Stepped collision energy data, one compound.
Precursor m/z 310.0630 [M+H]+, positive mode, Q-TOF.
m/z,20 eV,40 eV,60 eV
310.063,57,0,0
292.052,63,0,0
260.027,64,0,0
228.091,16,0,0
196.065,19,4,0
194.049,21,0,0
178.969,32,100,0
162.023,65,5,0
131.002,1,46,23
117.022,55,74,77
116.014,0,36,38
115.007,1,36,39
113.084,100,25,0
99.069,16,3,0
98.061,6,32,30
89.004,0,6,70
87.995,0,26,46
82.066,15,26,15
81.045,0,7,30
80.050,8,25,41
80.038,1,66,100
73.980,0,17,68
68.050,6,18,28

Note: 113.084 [C6H11NO+] is the top peak at low CE, replaced by 80.038 [C4H4N2+] once the energy is high.
1. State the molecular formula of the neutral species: C10H16ClN3O4S
2. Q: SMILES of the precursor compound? O(C)C1CC(CO)N(S(=O)(=O)c2c(Cl)cnn2C)C1
